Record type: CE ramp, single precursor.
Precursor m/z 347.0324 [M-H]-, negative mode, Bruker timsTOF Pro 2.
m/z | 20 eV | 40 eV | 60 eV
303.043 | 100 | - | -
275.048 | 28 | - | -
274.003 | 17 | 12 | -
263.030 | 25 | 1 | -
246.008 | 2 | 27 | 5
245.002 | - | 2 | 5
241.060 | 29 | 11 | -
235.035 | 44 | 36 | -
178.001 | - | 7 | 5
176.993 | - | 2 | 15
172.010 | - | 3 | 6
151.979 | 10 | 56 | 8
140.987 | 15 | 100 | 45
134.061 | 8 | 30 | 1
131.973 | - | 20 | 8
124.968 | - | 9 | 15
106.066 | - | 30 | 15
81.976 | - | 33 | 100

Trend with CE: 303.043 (C12H10F3N2O2S-) dominant early, 81.976 (C3NS-) dominant late.
{"formula": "C13H11F3N2O4S", "smiles": "FC(F)(F)c1csc(C(CC)NC(=O)c2cc(C(=O)O)co2)n1", "name": "5-({1-[4-(trifluoromethyl)-1,3-thiazol-2-yl]propyl}carbamoyl)furan-3-carboxylic acid"}
